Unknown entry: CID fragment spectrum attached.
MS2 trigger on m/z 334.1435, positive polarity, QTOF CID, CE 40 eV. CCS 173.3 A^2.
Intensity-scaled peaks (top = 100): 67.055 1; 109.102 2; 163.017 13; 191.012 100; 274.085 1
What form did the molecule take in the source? [M+H]+
Identify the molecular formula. C16H19F4NO2
Give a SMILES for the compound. CC(C)C1(CO)CCN(C(=O)c2cc(F)cc(C(F)(F)F)c2)C1
